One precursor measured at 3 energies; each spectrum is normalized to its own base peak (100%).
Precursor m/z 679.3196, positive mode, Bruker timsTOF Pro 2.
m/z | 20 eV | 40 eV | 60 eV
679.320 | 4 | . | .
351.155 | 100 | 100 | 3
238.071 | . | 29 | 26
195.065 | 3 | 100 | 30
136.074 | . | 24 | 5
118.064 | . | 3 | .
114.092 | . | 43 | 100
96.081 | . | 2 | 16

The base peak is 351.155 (C16H20N6NaO2+) when the collision energy is low and 114.092 (C6H12NO+) when it is high.
Name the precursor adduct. [2M+Na]+. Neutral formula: C16H20N6O2. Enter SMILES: Cc1cc(C)n2ncc(-c3noc(C4(C)CC(O)CN4C)n3)c2n1.
